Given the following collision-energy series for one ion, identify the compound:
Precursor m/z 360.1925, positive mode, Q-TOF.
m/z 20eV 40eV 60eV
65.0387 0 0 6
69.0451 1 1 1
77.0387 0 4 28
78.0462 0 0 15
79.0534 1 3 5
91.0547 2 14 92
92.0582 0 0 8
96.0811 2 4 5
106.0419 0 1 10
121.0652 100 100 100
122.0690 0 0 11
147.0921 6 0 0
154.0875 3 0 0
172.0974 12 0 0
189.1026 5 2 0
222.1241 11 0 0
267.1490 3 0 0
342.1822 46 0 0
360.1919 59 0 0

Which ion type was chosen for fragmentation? [M+H]+. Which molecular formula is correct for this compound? C19H25N3O4. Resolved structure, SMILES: COc1cccc(COCC(=O)NC2CC(Cn3cccn3)CC2O)c1. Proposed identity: rac-N-[(1R,2R)-2-hydroxy-4-[(1H-pyrazol-1-yl)methyl]cyclopentyl]-2-[(3-methoxyphenyl)methoxy]acetamide.
